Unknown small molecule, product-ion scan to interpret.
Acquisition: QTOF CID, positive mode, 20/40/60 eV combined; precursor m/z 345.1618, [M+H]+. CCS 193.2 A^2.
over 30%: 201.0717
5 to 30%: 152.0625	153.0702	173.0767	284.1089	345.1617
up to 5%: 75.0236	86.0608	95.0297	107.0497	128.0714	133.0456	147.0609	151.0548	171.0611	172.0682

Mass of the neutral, [M+H]+ basis: 345.1618 - 1.0073 = 344.1545 Da
Formula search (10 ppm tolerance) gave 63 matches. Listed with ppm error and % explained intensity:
C19H21FN2O3 +2.6 ppm, 100%
C9H19F3N8O3 +3.8 ppm, 87%
C22H20N2O2 +5.9 ppm, 87%
Result: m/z 173.0767 explained (C12H10F+, C19H21FN2O3); not explained (C22H20N2O2).
Formula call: C19H21FN2O3 | +2.6 ppm | RDBE 10
Reading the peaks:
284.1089 C17H15FNO2+, loss of C2H7NO
201.0717 C13H10FO+, loss of C6H12N2O2
173.0767 C12H10F+, loss of C7H12N2O3
153.0702 C12H9+, loss of C7H13FN2O3
152.0625 C12H8+, loss of C7H14FN2O3
95.0297 C6H4F+, loss of C13H18N2O3
Proposed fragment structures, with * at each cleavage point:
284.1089 *CC(*)CC(=O)NCc1ccc(Oc2ccc(F)cc2)cc1
201.0717 *Cc1ccc(Oc2ccc(F)cc2)cc1
95.0297 *c1ccc(F)cc1
Conclusion: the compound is O=C(CC1CNCCO1)NCc1ccc(Oc2ccc(F)cc2)cc1, formula C19H21FN2O3.
